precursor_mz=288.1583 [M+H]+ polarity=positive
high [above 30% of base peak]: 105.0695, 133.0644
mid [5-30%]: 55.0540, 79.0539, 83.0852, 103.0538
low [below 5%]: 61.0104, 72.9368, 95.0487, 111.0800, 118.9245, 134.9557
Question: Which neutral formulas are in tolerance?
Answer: C12H21F4NO2 (+0.6 ppm), C12H22ClN5O (-0.9 ppm), C15H23F2NS (-3.1 ppm), C17H21NO3 (-3.9 ppm), C15H20F3NO (+4.6 ppm); 10 CHNOPSFCl formulas within 5 ppm
Question: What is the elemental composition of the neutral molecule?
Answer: C17H21NO3
Question: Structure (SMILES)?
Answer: O=C(NCc1cccc2c1OCC2)C12CCCC1OCC2
Question: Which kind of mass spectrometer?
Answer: Orbitrap ID-X
Question: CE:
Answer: NCE 60%
